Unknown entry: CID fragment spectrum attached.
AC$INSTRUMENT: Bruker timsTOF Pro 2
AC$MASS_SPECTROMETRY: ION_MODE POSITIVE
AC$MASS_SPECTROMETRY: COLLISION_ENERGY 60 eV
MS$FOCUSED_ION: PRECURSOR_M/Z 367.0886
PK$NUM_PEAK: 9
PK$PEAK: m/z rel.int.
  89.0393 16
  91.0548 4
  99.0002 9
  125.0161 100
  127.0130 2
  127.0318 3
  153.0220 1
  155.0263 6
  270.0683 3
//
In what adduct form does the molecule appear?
[M+H]+
Exact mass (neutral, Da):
366.0805
Proposed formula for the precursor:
C17H20ClN2O3S+
Which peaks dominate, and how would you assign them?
125.0161 C5H5N2S+, 99.0002 C5H4Cl+, 89.0393 C7H5+
Assignment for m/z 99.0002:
C5H4Cl+
Which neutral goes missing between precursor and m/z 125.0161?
C12H15ClO3
Telltale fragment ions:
91.0548 = benzyl/tropylium
Best-fit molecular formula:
C17H19ClN2O3S
Compute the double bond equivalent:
9
Structural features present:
methoxy, aniline nitrogen, sulfonamide, benzene ring, aryl chloride
Annotated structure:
COc1ccc(Cl)cc1CN1CCCc2ccc(S(N)(=O)=O)cc21
